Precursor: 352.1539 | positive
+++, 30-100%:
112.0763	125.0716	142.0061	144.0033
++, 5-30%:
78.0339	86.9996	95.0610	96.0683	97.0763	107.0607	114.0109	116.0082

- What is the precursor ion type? [M+H]+
- Neutral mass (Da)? 351.1462
- Formula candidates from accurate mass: C16H22ClN5O2 (+1.2 ppm), C15H30NO2PS2 (+3.0 ppm), C10H22F4N5O2P (+5.4 ppm), C12H26N5O3PS (-7.9 ppm), C11H20ClF2N9 (-9.1 ppm); 57 CHNOPSFCl formulas within 10 ppm
- What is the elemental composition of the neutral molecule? C16H22ClN5O2
- Ion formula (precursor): C16H23ClN5O2+
- Major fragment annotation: 142.0061 C6H5ClNO+; 125.0716 C6H9N2O+; 114.0109 C5H5ClN+; 112.0763 C6H10NO+; 97.0763 C5H9N2+; 96.0683 C5H8N2+; 95.0610 C5H7N2+; 78.0339 C5H4N+
- Loss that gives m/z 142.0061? C10H18N4O
- Which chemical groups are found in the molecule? amide; tertiary amine; morpholine; pyrazole; aryl chloride
- Structure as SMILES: CN1CCOC(CNC(=O)c2cc(Cl)cn2C)C1c1ccnn1C
- Which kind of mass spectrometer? Bruker timsTOF Pro 2
- CE: 60 eV
- CCS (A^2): 184.3
